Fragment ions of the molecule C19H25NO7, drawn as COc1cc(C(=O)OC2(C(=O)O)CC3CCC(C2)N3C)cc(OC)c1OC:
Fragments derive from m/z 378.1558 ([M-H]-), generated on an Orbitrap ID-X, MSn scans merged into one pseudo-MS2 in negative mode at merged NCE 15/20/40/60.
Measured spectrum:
- tall (>30%): 137.0238	137.0603	152.0473	153.0550	211.0598
- medium (5-30%): 41.0030	49.0081	65.0030	78.0108	81.0343	107.0499	108.0213	109.0291	121.0291	122.0006	123.0083	138.0317	166.0864	167.0707	196.0368
